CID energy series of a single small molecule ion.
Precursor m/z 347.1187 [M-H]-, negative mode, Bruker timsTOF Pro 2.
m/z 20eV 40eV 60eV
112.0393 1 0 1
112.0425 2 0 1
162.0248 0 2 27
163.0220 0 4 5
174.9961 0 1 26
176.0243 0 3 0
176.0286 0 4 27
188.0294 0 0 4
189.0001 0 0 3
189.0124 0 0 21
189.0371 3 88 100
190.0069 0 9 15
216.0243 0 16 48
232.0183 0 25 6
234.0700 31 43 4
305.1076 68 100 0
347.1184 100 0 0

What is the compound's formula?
C16H20N4O3S
Give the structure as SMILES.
CC(=O)NC(C)C(=O)Nc1ccc2nc(N3CCOCC3)sc2c1
